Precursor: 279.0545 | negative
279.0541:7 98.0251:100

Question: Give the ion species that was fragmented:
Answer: [M-H]-
Question: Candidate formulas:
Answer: C13H13ClN2O3 (+1.1 ppm), C7H14F2O9 (+4.2 ppm), C11H18ClO4P (-4.8 ppm), C12H10F2N4S (+8.4 ppm); 43 CHNOPSFCl formulas within 10 ppm
Question: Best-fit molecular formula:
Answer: C13H13ClN2O3
Question: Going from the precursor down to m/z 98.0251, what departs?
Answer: C9H8ClNO
Question: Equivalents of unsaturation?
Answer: 8
Question: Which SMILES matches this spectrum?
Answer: N1(CCC(=O)Nc2ccc(Cl)cc2)C(=O)CCC1=O
Question: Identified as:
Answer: N-(4-chlorophenyl)-3-(2,5-dioxopyrrolidin-1-yl)propanamide
Question: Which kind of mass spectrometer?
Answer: Bruker timsTOF Pro 2
Question: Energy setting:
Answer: 20/40/60 eV combined
Question: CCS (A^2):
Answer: 160.9
